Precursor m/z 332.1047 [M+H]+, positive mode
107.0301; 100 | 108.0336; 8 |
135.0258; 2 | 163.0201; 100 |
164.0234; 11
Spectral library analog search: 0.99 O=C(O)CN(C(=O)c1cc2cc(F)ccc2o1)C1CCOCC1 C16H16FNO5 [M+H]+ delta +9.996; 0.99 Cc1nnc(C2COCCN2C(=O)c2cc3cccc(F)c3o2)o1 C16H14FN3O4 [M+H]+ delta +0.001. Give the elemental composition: C16H14FN3O4. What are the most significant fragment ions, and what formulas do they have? 163.0201 C9H4FO2+, 107.0301 C7H4F+. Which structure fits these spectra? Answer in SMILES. Cc1nnc(C2COCCN2C(=O)c2cc3cc(F)ccc3o2)o1. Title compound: 4-(5-fluoro-1-benzofuran-2-carbonyl)-3-(5-methyl-1,3,4-oxadiazol-2-yl)morpholine. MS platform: Bruker timsTOF Pro 2. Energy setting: 60 eV. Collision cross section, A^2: 175.7.
